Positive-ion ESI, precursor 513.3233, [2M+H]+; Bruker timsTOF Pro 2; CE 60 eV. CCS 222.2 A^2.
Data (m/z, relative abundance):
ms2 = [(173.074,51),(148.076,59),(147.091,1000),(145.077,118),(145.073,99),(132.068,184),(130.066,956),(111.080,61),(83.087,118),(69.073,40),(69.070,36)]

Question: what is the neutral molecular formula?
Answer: C16H20N2O
Question: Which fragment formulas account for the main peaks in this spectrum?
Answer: 147.091 C9H11N2+; 145.077 C9H9N2+; 132.068 C8H8N2+; 130.066 C9H8N+; 83.087 C6H11+
Question: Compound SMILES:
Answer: C=CC(C)(C)CC(=O)Nc1c(C)[nH]c2ccccc12
Question: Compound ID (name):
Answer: 3,3-dimethyl-N-(2-methyl-1H-indol-3-yl)pent-4-enamide
